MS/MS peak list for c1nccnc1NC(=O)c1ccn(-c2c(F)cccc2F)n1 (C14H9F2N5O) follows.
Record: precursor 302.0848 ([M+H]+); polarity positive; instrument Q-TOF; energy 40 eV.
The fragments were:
97.0404 | 9 [C4H5N2O+]; 122.0355 | 11 [C5H4N3O+]; 134.0406 | 5; 152.0313 | 5; 154.0470 | 5; 179.0425 | 15 [C9H5F2N2+]; 181.0579 | 14 [C9H7F2N2+]; 207.0374 | 100 [C10H5F2N2O+]
CCS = 172.3
